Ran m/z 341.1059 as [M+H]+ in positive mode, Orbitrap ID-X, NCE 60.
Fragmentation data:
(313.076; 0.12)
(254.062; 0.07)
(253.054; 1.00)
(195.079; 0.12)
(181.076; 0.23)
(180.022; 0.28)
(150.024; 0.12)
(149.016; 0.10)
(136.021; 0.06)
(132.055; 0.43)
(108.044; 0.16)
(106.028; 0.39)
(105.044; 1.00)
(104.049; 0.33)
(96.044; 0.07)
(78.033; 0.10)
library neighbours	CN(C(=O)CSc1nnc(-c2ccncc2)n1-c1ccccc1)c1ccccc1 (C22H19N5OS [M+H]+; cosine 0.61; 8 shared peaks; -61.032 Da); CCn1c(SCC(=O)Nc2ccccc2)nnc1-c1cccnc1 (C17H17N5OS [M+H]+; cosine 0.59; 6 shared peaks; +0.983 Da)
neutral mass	340.0994
formula	C17H16N4O2S
smiles	CCOC(=O)CSc1nnc(-c2cccnc2)n1-c1ccccc1
